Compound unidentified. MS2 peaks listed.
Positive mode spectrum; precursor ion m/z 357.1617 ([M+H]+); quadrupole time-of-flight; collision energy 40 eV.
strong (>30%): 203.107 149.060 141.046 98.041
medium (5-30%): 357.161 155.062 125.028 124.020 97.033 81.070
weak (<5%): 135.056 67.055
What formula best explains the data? C20H21FN2O3. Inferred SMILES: O=C(NCC1(c2ccc3c(c2)OCCO3)CCCC1)c1ccncc1F.
